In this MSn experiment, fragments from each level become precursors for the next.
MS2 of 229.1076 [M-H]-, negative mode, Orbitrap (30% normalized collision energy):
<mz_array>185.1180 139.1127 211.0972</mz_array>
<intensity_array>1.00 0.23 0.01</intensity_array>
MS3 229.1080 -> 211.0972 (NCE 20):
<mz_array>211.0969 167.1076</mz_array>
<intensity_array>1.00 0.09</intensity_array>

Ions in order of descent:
C11H17O5- -(H2O)-> C11H15O4-
1. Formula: C11H18O5
2. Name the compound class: Medium-chain hydroxy acids and derivatives
3. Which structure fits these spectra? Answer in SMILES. C=C(C(=O)O)C(CCCCCCO)C(=O)O
